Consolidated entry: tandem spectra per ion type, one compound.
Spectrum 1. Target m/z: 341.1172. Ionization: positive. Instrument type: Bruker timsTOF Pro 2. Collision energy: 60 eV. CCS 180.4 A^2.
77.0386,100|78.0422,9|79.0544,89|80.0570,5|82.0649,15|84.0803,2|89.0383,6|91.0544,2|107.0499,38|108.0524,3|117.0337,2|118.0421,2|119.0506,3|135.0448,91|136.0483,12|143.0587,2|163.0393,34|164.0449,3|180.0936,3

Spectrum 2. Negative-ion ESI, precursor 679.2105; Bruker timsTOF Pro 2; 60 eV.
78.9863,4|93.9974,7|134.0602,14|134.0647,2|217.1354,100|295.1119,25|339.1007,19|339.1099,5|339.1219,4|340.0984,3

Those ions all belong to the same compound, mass 340.1099 from 341.1172 as [M+H]+; 340.1089 from 679.2105 as [2M-H]-.
- What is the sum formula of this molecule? C15H20N2O5S
- Top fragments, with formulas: from the [M+H]+ precursor, 163.0393 C9H7O3+; 135.0448 C8H7O2+; 107.0499 C7H7O+; 79.0544 C6H7+; 77.0386 C6H5+
- Resolved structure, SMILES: Cc1cc(C(=O)O)cc(C(=O)NCC2CCN(S(C)(=O)=O)C2)c1
